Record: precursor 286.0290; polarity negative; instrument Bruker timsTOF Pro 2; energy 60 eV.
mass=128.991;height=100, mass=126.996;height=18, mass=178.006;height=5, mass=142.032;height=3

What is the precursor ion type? [M-H]-
What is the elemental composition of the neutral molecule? C12H11ClFNO4
Tentative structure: O=C(O)C1COCCN1C(=O)c1cc(Cl)ccc1F
